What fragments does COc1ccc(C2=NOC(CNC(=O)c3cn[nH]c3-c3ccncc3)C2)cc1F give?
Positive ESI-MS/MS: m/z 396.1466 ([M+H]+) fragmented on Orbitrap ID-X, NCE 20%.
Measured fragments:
-----
'172.050': 74
'207.093': 87
'225.103': 42
'226.087': 2
'231.088': 2
'317.161': 3
'396.146': 100
-----
